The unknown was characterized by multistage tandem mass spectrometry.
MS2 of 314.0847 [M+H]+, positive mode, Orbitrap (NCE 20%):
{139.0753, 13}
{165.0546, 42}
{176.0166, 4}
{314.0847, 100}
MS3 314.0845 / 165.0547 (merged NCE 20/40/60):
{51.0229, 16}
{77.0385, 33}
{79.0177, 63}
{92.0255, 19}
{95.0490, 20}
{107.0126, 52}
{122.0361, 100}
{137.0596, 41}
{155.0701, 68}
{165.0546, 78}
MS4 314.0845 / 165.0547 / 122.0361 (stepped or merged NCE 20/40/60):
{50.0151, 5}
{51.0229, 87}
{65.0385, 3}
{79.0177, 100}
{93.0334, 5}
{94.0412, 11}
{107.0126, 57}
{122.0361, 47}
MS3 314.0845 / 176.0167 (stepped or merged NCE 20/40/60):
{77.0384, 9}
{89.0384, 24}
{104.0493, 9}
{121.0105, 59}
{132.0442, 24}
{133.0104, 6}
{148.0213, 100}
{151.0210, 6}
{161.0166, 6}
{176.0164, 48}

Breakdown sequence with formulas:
C17H16NO3S+, minus C8H7NS gives C9H9O3+, minus C2H3O gives C7H6O2+
C17H16NO3S+, minus C8H10O2 gives C9H6NOS+
Formula: C17H15NO3S
Smiles: c1c(NC(=O)c2cc(OC)cc(OC)c2)ccc2sccc12
